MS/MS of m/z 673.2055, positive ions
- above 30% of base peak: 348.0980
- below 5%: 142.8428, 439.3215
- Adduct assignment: [2M+Na]+
- Elemental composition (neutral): C14H19N3O4S
- MS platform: Bruker timsTOF Pro 2
- CE: 20/40/60 eV combined
- Collision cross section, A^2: 239.6
